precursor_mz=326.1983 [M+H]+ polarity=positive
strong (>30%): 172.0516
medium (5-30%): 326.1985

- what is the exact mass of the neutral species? 325.1903
- Identify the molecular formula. C18H23N5O
- What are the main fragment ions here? 172.0516 C9H6N3O+
- What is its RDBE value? 10
- Predicted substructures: amide; tertiary amine; pyridine; piperazine; pyrazole
- What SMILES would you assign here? O=C(c1cccnc1-n1cccn1)N1CCN(C2CCCC2)CC1
- Instrument: Bruker timsTOF Pro 2
- Energy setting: 20 eV
- Collision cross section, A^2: 172.5
